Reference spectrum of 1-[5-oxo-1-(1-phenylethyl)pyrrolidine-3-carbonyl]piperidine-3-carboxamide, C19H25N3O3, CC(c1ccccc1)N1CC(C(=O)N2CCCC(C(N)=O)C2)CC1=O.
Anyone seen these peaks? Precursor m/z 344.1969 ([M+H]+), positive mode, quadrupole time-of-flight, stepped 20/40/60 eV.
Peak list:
77.039 98 C6H5+
84.081 130 C5H10N+
105.070 793 C8H9+
112.076 423 C6H10NO+
166.087 174 C9H12NO2+
211.108 538 C10H15N2O3+
223.108 289 C11H15N2O3+
240.135 999 C11H18N3O3+
Collision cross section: 179.9
